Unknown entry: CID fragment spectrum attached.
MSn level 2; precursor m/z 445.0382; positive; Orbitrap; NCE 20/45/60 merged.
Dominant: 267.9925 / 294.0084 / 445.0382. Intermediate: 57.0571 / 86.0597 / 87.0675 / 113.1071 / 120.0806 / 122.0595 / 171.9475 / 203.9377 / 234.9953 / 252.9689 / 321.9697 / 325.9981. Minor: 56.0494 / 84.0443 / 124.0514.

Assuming [M+H]+, subtracting the adduct gives 445.0382 - 1.0073 = 444.0309 Da for the neutral.
195 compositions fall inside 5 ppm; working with C18H18Cl2N2O5S (-1.0 ppm; RDBE 10).
MS2 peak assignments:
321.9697 C11H10Cl2NO4S+, loss of C7H9NO
294.0084 C14H10Cl2NO2+, loss of C4H9NO3S
122.0595 C7H8NO+, loss of C11H11Cl2NO4S
87.0675 C4H9NO+, loss of C14H10Cl2NO4S
86.0597 C4H8NO+, loss of C14H11Cl2NO4S
84.0443 C4H6NO+, loss of C14H13Cl2NO4S
57.0571 C3H7N+, loss of C15H12Cl2NO5S
56.0494 C3H6N+, loss of C15H13Cl2NO5S
Parts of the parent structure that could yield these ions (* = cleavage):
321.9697 *C(=O)c1cc(S(=O)(=O)N2CCOCC2)c(Cl)cc1Cl
294.0084 *c1cc(C(=O)Nc2ccc(OC)cc2)c(Cl)cc1Cl
122.0595 *Nc1ccc(OC)cc1
87.0675 *N1CCOCC1
Candidate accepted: COc1ccc(NC(=O)c2cc(S(=O)(=O)N3CCOCC3)c(Cl)cc2Cl)cc1, C18H18Cl2N2O5S.
